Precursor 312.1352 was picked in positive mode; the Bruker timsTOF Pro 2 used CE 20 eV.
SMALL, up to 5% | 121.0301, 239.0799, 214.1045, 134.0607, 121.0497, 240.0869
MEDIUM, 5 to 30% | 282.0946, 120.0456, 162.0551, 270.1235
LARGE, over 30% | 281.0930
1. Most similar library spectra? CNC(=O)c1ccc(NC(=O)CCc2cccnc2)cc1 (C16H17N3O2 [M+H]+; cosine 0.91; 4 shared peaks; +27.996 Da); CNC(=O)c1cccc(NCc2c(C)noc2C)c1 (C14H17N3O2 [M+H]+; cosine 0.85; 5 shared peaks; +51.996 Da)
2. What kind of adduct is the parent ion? [M+H]+
3. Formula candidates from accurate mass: C8H19FN7O3P (+2.6 ppm), C17H17N3O3 (+3.0 ppm), C13H23ClFNO4 (-6.6 ppm), C10H14FN9O2 (+8.0 ppm), C12H15F2N7O (-8.6 ppm); 36 CHNOPSFCl formulas within 10 ppm
4. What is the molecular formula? C17H17N3O3
5. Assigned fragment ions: 281.0930 C16H13N2O3+, 162.0551 C9H8NO2+, 120.0456 C7H6NO+
6. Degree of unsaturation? 11
7. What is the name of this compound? 4-(4-acetamidobenzamido)-N-methylbenzamide
8. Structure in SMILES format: CNC(=O)c1ccc(NC(=O)c2ccc(NC(C)=O)cc2)cc1
